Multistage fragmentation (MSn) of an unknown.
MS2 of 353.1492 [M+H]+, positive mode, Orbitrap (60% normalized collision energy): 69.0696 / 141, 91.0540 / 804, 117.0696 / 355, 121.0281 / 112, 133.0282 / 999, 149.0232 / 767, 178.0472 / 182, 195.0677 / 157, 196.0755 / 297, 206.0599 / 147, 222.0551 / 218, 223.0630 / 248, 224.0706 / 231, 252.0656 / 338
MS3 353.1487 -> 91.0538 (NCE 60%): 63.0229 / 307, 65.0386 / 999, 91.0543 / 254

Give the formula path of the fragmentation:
C20H21N2O4+ -(C13H14N2O4)-> C7H7+
formula	C20H20N2O4
smiles	O=C(O)c1cccc(C(=O)Nc2cccc(C(=O)N3CCCCC3)c2)c1
